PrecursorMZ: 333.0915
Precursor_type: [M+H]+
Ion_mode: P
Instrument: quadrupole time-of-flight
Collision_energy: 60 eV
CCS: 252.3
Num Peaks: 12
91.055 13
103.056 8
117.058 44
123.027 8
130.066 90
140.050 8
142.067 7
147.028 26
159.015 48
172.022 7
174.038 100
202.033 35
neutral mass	332.0831
formula	C16H16N2O4S
rdbe	10
name	4-[2-(4-methylphenyl)-1,3-thiazole-4-carbonyl]morpholine-2-carboxylic acid
smiles	s1cc(C(=O)N2CCOC(C(=O)O)C2)nc1-c1ccc(C)cc1
